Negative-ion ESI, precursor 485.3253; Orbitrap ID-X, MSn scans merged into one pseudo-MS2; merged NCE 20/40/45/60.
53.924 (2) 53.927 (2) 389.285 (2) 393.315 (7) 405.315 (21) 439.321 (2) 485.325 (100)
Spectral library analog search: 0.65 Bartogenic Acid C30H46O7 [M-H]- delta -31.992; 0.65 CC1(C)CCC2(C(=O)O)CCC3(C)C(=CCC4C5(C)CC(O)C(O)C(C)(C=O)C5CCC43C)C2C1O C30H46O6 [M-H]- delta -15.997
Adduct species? [M-H]-
Empirical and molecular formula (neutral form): C30H46O5
Compound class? Prenol lipids / Triterpenoids
Compound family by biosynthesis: Terpenoids; Triterpenoids
Q: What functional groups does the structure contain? carboxylic acid, aldehyde, alcohol
Which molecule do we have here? Quillaic acid
Can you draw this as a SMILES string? CC1(C)CCC2(C(=O)O)C(O)CC3(C)C(=CCC4C5(C)CCC(O)C(C)(C=O)C5CCC43C)C2C1
